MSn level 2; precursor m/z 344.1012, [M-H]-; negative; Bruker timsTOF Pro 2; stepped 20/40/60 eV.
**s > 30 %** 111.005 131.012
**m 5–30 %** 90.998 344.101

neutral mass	345.1089
precursor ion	C18H13F3N3O-
fragments	131.012 C6H2F3-, 111.005 C6HF2-, 90.998 C6F-
formula	C18H14F3N3O
rdbe	12
groups	amide; benzene ring; pyrazole; aryl fluoride
smiles	Cc1ccc(-n2nc(C)cc2NC(=O)c2c(F)cc(F)cc2F)cc1
